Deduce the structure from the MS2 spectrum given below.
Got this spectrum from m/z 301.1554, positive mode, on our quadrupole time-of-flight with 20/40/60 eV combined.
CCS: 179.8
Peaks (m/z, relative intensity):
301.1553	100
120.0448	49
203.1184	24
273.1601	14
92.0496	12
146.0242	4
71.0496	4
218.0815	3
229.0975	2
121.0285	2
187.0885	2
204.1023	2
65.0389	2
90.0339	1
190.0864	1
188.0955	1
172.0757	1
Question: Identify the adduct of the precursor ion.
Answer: [M+H]+
Question: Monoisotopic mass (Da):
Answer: 300.1474
Question: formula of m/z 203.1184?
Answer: C12H15N2O+
Question: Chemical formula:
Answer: C17H20N2O3
Question: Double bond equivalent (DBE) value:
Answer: 9
Question: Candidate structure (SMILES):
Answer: CC(C)c1cnc(-c2ccc(NC(=O)C3CCCO3)cc2)o1
Question: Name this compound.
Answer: N-{4-[5-(propan-2-yl)-1,3-oxazol-2-yl]phenyl}oxolane-2-carboxamide
